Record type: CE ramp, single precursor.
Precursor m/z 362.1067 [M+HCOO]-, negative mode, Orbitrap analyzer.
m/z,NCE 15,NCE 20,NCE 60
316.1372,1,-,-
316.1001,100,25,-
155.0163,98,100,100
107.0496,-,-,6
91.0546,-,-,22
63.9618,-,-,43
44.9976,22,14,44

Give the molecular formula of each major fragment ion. 316.1001 C17H18NO3S-; 91.0546 C7H7-; 63.9618 O2S-
Formula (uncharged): C17H19NO3S
Putative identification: N-phenyl-4-tosylbutanamide
Annotated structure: S(=O)(=O)(CCCC(=O)Nc1ccccc1)c1ccc(C)cc1
